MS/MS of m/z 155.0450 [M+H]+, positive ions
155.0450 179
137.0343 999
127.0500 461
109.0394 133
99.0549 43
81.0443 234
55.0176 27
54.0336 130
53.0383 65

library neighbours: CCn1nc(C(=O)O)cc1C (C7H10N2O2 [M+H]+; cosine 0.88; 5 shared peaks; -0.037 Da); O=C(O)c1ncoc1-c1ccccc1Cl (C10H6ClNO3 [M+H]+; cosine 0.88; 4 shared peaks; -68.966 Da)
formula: C6H6N2O3
fragments: 137.0343 C6H5N2O2+, 127.0500 C5H7N2O2+, 109.0394 C5H5N2O+, 81.0443 C4H5N2+
groups: carboxylic acid
name: 2-(3-oxo-2,3-dihydropyridazin-4-yl)acetic acid
smiles: O=C(O)Cc1ccn[nH]c1=O
instrument: Orbitrap ID-X
collision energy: merged NCE 15/20/60
